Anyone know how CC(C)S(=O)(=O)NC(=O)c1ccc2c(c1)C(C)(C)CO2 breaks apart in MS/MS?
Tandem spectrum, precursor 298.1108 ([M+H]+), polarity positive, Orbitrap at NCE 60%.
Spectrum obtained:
79.021	7
91.054	18
107.049	6
119.085	5
132.057	7
133.028	23
151.038	6
175.075	100
